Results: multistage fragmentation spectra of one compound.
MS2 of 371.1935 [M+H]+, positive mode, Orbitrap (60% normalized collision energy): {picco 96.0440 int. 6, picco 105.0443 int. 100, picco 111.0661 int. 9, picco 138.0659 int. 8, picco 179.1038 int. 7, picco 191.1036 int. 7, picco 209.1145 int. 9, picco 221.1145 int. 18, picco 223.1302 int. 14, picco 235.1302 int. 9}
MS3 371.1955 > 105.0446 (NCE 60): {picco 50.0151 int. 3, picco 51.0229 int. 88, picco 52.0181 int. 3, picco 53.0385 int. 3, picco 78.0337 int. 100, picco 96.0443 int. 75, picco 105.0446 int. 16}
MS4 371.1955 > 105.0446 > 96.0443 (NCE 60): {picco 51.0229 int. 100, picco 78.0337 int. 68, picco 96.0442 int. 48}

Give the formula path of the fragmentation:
C17H23N8O2+ -(C11H18N6O2)-> C6H5N2+
formula	C17H22N8O2
smiles	C(=NNc1nc(N2CCOCC2)nc(N2CCOCC2)n1)c1ccccn1
